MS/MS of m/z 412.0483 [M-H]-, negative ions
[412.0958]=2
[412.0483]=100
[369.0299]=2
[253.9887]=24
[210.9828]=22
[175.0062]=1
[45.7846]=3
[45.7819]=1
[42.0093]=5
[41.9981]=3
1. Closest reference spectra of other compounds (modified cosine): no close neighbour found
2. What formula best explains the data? C18H13Cl2N7O
3. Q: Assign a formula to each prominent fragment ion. 253.9887 C10H6Cl2N3O-; 210.9828 C9H5Cl2N2-
4. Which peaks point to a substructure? 41.9981 = cyanate
5. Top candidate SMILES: O=C(NC(c1ccccc1)c1nn[nH]n1)c1ccn(-c2ccc(Cl)cc2Cl)n1
6. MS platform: Orbitrap ID-X
7. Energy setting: NCE 20%
